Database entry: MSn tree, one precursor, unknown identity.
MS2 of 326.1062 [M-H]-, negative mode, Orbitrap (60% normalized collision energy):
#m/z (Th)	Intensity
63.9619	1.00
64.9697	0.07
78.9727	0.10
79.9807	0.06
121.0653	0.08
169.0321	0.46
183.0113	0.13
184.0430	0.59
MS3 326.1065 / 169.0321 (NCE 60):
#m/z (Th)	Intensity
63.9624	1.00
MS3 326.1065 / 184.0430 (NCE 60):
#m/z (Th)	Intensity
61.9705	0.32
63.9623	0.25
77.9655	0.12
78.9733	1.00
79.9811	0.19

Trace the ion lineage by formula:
C15H20NO5S-, minus C7H11NO3 gives C8H9O2S-
C15H20NO5S-, minus C7H10O3 gives C8H10NO2S-
State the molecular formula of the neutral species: C15H21NO5S. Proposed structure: CCc1ccccc1S(=O)(=O)NC(CC1CCOC1)C(=O)O.
